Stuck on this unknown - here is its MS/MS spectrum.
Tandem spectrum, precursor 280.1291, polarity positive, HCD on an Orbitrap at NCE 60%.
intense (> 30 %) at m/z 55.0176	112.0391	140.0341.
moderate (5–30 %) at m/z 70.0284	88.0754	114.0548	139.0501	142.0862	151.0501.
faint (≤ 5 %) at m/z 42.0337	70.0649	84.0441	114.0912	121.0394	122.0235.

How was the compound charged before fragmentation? [M+H]+. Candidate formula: C13H17N3O4. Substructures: amide, phenol, pyridine, morpholine. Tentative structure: O=C(NCCC(=O)N1CCOCC1)c1ncccc1O.
